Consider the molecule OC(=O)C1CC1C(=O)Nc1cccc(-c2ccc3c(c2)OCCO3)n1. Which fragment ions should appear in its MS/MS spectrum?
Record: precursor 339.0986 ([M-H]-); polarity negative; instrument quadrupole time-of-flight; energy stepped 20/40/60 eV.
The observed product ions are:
MID-SIZE PEAKS: 171.056 [C10H7N2O-]	198.044 [C11H6N2O2-]	199.051 [C11H7N2O2-]	227.083 [C13H11N2O2-]
BIG PEAKS: 239.083 [C14H11N2O2-]	267.080 [C15H11N2O3-]	295.110 [C17H15N2O3-]	339.099 [C18H15N2O5-]
